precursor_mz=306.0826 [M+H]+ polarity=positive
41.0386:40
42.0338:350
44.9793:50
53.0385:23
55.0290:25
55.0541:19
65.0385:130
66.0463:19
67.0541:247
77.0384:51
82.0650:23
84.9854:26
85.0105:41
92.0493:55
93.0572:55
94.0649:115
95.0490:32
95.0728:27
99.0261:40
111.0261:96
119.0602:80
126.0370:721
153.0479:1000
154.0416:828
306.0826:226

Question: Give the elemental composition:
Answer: C15H16ClN3S
Question: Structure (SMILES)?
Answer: CC(=NNc1nc2c(s1)CCCC2)c1ccc(Cl)cc1
Question: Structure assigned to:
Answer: 4,5,6,7-tetrahydro-1,3-benzothiazol-2(3H)-one [1-(4-chlorophenyl)ethylidene]hydrazone
Question: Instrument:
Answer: Orbitrap ID-X, MSn scans merged into one pseudo-MS2
Question: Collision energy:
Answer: merged NCE 20/30/40/60
